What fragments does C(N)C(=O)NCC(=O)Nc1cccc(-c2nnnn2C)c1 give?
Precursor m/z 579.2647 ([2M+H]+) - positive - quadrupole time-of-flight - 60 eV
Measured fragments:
mz,intensity
87.0545,9
115.0504,8
119.0602,5
133.0715,7
133.0769,49
134.0709,4
148.0778,8
148.0844,9
148.0881,19
176.0925,100
177.0897,5
233.1158,38
243.0972,5
